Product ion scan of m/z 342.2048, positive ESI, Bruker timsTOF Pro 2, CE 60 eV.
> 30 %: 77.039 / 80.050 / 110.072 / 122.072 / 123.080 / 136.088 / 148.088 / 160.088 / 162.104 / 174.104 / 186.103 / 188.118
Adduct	[M+H]+
Formula	C17H23N7O
Smiles	CCn1nncc1C(=O)N1CC(c2nc(C3CC3)n[nH]2)C(C2CC2)C1
